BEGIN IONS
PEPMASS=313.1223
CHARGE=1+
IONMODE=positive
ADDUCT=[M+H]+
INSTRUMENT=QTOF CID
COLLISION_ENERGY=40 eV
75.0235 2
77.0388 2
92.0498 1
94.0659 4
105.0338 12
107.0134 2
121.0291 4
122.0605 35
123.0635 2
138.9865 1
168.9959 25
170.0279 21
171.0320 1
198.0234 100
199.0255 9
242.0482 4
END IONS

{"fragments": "198.0234 C8H8NO3S+, 170.0279 C7H8NO2S+, 168.9959 C7H5O3S+, 122.0605 C7H8NO+, 105.0338 C7H5O+", "formula": "C14H20N2O4S", "smiles": "CCC1CN(C(=O)c2cccc(S(=O)(=O)NC)c2)CCO1"}
